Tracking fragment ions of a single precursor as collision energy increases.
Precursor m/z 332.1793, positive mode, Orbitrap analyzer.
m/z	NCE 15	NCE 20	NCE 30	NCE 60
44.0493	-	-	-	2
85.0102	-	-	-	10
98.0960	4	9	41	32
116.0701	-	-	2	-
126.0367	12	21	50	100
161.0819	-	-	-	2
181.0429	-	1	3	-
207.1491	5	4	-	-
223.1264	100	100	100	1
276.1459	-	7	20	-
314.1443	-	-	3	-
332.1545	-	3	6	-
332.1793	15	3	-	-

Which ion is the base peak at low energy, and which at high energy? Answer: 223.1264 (C12H19N2S+) and 126.0367 (C6H8NS+), respectively.
adduct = [M+H]+
formula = C18H25N3OS
smiles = Cc1cc(OCC2CCCN(Cc3sc(C)nc3C)C2)ccn1
